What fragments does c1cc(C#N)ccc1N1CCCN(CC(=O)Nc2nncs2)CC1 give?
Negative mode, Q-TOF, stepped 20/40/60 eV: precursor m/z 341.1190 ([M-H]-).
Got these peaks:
m/z: 341.119, I: 0.88;
m/z: 282.137, I: 1.00;
m/z: 240.115, I: 0.05;
m/z: 143.061, I: 0.03;
m/z: 117.046, I: 0.06;
m/z: 110.062, I: 0.04;
m/z: 82.030, I: 0.04
